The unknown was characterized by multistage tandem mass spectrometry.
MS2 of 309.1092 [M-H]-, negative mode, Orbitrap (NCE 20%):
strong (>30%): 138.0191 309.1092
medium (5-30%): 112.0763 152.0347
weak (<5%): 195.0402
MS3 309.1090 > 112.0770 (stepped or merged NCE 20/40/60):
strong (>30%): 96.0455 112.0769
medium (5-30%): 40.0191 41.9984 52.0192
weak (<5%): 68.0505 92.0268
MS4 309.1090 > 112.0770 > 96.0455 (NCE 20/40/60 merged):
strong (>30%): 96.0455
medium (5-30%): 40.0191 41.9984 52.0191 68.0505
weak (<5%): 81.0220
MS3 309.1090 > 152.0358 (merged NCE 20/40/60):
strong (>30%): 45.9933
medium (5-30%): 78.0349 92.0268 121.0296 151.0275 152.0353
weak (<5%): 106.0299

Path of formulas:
C14H17N2O6- -(C8H7NO5)-> C6H10NO- -(CH4)-> C5H6NO-
C14H17N2O6- -(C7H11NO3)-> C7H6NO3-
- Neutral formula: C14H18N2O6
- Give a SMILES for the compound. CC(C)(CCC(=O)O)NC(=O)COc1ccc([N+](=O)[O-])cc1
